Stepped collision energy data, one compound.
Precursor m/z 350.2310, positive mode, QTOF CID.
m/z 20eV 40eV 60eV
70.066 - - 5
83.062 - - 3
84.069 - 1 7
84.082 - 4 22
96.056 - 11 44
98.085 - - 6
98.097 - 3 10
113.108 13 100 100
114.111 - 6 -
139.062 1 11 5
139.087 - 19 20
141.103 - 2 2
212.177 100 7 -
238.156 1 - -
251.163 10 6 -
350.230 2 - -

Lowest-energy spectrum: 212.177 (C11H22N3O+) on top. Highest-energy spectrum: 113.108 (C6H13N2+) on top.
In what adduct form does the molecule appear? [M+H]+
What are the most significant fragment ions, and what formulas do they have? 212.177 C11H22N3O+, 139.087 C7H11N2O+, 139.062 C5H7N4O+, 113.108 C6H13N2+, 96.056 C4H6N3+, 84.082 C5H10N+
What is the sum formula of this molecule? C16H27N7O2
Tentative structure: CC(C(=O)N1CCCC1)N1CCN(C(=O)NCc2ncn(C)n2)CC1
Chemical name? N-[(1-methyl-1H-1,2,4-triazol-3-yl)methyl]-4-[1-oxo-1-(pyrrolidin-1-yl)propan-2-yl]piperazine-1-carboxamide
